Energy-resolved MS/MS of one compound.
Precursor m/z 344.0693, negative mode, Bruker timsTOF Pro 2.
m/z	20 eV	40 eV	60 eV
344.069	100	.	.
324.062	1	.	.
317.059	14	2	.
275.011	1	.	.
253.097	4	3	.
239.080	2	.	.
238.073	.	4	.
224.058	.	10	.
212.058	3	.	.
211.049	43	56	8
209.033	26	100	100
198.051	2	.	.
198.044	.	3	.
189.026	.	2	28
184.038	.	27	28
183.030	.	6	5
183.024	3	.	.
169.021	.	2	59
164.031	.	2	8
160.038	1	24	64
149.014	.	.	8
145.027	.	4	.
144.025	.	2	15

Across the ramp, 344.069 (C14H13F3N3O2S-) is the base peak at the low end and 209.033 (C10H4F3N2-) at the high end.
- Determine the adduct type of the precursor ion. [M-H]-
- MS2 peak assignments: 317.059 C13H12F3N2O2S-, 211.049 C10H6F3N2-, 209.033 C10H4F3N2-, 189.026 C10H3F2N2-, 169.021 C10H2FN2-
- Formula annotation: C14H14F3N3O2S
- 2D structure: CC1(NS(=O)(=O)c2cnn(-c3cccc(C(F)(F)F)c3)c2)CC1
- Name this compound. N-(1-methylcyclopropyl)-1-[3-(trifluoromethyl)phenyl]-1H-pyrazole-4-sulfonamide
